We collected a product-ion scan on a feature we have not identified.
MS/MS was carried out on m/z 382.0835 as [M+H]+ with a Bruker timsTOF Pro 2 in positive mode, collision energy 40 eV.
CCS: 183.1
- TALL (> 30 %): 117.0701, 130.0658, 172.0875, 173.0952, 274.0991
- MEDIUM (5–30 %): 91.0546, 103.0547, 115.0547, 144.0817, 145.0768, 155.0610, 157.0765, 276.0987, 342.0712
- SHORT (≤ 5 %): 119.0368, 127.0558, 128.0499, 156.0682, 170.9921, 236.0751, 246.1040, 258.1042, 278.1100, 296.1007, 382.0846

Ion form [M+H]+; neutral M computed as 382.0835 - 1.0073 = 381.0762.
With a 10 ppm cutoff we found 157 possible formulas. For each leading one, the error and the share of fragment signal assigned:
C10H14F2N7O5P 0.0 ppm, 100%
C17H14F3N3O2S +0.9 ppm, 100%
C10H14F3N9S2 -0.9 ppm, 100%
The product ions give C17H14F3N3O2S and C10H14F3N9S2 the same support; formula: C17H14F3N3O2S (+0.9 ppm, RDBE 11).
Key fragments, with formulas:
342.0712 C17H13FN3O2S+, loss of F2H2
157.0765 C10H9N2+, loss of C7H6F3NO2S
156.0682 C10H8N2+, loss of C7H7F3NO2S
91.0546 C7H7+, loss of C10H8F3N3O2S
Substructures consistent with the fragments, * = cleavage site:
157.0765 *c1cc(-c2ccccc2C)n[nH]1
156.0682 *c1cc(-c2ccccc2C)n[nH]1
91.0546 *c1ccccc1C
Solution: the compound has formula C17H14F3N3O2S and SMILES c1(S(=O)(=O)Nc2cc(-c3ccccc3C)n[nH]2)ccccc1C(F)(F)F.
